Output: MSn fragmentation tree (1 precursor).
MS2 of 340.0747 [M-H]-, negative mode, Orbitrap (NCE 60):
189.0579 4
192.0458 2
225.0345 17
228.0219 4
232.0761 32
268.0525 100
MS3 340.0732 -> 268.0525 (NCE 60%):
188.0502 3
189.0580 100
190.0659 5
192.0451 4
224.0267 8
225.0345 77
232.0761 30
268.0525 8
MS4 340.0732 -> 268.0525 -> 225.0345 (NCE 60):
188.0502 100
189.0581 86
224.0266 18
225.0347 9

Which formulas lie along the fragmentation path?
C19H15ClNO3- -(C3H4O2)-> C16H11ClNO- -(C2H3O)-> C14H8ClN-
{"formula": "C19H16ClNO3", "class": "Indoles and derivatives / Indolecarboxylic acids and derivatives", "smiles": "O=C(O)c1c[nH]c2cc(Cl)c(-c3ccc(C4(O)CCC4)cc3)cc12"}
